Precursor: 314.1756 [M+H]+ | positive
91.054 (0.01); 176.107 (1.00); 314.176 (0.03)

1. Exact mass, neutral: 313.1678
2. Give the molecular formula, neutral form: C19H23NO3
3. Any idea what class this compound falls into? Benzenoids / Phenol ethers
4. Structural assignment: CCOc1ccccc1OC(c1ccccc1)C1CNCCO1
5. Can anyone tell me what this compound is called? Reboxetine
6. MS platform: Orbitrap ID-X
7. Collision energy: NCE 15%
